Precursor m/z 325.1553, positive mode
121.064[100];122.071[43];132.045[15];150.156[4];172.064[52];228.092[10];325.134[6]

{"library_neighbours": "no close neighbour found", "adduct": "[M+H]+", "candidate_formulas": "C19H20N2O3 (+1.9 ppm), C17H25O4P (-3.2 ppm), C13H22F2N2O5 (-5.1 ppm); 42 CHNOPSFCl formulas within 10 ppm", "formula": "C19H20N2O3", "rdbe": "11", "groups": "methoxy; benzene ring", "smiles": "COC(c1ccccc1)c1nnc(COc2cc(C)ccc2C)o1", "instrument": "Bruker timsTOF Pro 2", "collision_energy": "stepped 20/40/60 eV", "ccs": "260.1"}
